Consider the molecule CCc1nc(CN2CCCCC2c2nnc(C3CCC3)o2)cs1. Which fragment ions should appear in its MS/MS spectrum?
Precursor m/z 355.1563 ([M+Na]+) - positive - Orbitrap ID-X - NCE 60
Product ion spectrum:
209.1105;0.26 "C11H17N2S+"
144.0474;0.16
141.0117;0.02
126.0368;1.00 "C6H8NS+"
105.0695;0.16
82.0647;0.06 "C5H8N+"
70.9946;0.16
